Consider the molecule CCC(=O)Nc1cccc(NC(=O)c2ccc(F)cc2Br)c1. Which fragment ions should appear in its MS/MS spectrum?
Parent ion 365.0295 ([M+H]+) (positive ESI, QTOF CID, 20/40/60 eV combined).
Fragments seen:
+ (0-5%): 290.994. ++ (5-30%): 92.050, 94.022, 110.061, 135.056, 191.082, 309.004, 347.019. +++ (30-100%): 172.940, 200.935, 365.031.
Ion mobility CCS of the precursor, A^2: 174.9
